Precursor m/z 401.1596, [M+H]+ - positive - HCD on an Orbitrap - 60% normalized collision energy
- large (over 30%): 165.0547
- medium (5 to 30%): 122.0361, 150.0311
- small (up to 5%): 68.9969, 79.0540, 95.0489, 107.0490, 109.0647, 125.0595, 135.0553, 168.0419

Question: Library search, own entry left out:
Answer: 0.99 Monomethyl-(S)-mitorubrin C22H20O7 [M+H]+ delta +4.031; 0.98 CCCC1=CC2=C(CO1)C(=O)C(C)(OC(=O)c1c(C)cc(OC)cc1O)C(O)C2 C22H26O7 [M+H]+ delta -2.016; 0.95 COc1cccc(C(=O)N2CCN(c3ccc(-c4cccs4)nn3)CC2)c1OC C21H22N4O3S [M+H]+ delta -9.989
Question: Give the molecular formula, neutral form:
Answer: C22H24O7
Question: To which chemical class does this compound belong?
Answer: Azaphilones
Question: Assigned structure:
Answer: C12=C(C=C(C=CC)OC1)CC(O)C(C)(OC(=O)c1c(C)cc(O)cc1OC)C2=O
Question: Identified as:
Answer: Kasanosin C
